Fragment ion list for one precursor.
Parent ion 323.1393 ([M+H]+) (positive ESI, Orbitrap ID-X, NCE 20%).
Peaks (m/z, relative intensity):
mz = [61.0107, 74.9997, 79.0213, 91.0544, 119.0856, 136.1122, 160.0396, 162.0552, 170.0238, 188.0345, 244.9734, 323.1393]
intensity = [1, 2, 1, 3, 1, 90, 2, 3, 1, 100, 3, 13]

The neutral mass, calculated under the [M+H]+ assumption, is 323.1393 - 1.0073 = 322.1320 Da.
The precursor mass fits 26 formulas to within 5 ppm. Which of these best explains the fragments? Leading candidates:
C19H18N2O3 +0.9 ppm, 97%
C17H20F2N2S +1.5 ppm, 94%
C14H21F3N2OS -2.0 ppm, 95%
C16H19FN2O4 -2.7 ppm, 96%
Fragments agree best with C19H18N2O3, which has 12 rings plus double bonds and a +0.9 ppm error.
How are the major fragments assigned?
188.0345 C10H6NO3+, loss of C9H13N
136.1122 C9H14N+, loss of C10H5NO3
Name: TYRPHOSTIN AG 555; Formula: C19H18N2O3; SMILES: c1cccc(CCCNC(=O)C(C#N)=Cc2ccc(O)c(O)c2)c1
Which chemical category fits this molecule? Cinnamic acids and derivatives / Hydroxycinnamic acids and derivatives
